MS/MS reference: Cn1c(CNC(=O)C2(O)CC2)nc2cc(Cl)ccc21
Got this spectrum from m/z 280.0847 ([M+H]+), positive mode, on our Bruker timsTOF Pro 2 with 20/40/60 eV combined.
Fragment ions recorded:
strong (>30%): 179.038 280.085
medium (5-30%): 137.003 144.069 196.064
weak (<5%): 99.000 111.000 117.058 126.011 143.061 163.007 164.014 234.080 262.075
